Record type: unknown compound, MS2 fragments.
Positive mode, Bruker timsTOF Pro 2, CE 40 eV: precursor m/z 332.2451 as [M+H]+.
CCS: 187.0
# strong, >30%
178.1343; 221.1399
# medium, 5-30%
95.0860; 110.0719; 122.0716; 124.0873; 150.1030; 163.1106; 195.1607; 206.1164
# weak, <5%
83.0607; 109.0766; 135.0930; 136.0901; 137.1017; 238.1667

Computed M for [M+H]+: 332.2451 - 1.0073 = 331.2378
At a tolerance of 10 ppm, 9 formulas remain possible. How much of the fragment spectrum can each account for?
C18H29N5O +1.9 ppm, 99%
C16H34N3O2P -3.1 ppm, 49%
C18H37NS2 +3.3 ppm, 37%
C17H33NO5 +5.9 ppm, 44%
C18H34FNOS +10.0 ppm, 89%
In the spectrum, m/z 109.0766 is attributed to C6H9N2+ from C18H29N5O, which C18H34FNOS cannot reproduce.
Since C18H29N5O explains more fragment intensity than any rival, it was chosen (+1.9 ppm, RDBE 7).
Fragment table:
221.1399 C11H17N4O+, loss of C7H13N
206.1164 C10H14N4O+, loss of C8H16N
178.1343 C10H16N3+, loss of C8H14N2O
150.1030 C8H12N3+, loss of C10H18N2O
124.0873 C6H10N3+, loss of C12H20N2O
110.0719 C5H8N3+, loss of C13H22N2O
95.0860 C7H11+, loss of C11H19N5O
Observed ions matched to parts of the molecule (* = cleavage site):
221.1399 *C(=O)NC1CCCN(c2cc(C)nn2C)C1
178.1343 *C1CCCN(c2cc(C)nn2C)C1
110.0719 *N(*)c1cc(C)nn1C
95.0860 *CC1=CCCCC1
Compound: C1C=C(CNC(=O)NC2CCCN(c3cc(C)nn3C)C2)CCC1; Formula: C18H29N5O
